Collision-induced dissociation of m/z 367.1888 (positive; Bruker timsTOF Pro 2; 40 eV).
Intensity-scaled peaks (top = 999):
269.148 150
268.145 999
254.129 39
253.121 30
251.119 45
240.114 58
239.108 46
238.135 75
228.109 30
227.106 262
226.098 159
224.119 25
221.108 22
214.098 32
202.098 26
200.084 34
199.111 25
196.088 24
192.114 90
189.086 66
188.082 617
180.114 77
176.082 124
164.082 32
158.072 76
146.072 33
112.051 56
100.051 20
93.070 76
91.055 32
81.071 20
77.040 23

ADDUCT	[M+H]+
NEUTRAL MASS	366.1804
CANDIDATE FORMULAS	C19H22N6O2 (+3.0 ppm), C13H24F2N6O4 (-3.2 ppm), C12H27N6O5P (+9.5 ppm); 59 CHNOPSFCl formulas within 10 ppm
FORMULA	C19H22N6O2
SMILES	Cn1c(C2C(C3CC3)CCN2c2nc3c(cc2C#N)CCOC3)n[nH]c1=O
